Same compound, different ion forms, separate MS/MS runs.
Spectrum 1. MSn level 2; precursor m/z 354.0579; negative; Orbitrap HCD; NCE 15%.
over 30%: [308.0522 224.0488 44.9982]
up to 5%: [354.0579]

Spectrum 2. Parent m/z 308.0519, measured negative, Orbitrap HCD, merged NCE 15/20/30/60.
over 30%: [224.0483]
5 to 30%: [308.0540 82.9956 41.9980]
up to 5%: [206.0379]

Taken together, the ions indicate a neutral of 309.0597 from 354.0579 as [M+HCOO]-; 309.0592 from 308.0519 as [M-H]-.
Question: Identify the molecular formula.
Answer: C15H16ClNO2S
Question: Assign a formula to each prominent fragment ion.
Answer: from the [M+HCOO]- precursor, 308.0522 C15H15ClNO2S-; 224.0488 C11H11ClNO2-
Question: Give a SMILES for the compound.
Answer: O=C(CCc1cccc(Cl)c1)NCC(O)c1cccs1
